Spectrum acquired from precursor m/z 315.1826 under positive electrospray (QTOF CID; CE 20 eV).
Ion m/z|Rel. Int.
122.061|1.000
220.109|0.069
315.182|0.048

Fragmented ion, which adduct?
[M+H]+
Molecular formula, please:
C17H22N4O2
Please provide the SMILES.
Cc1nnc(C2CC23CCN(C(=O)c2ccc(C)n2C)CC3)o1
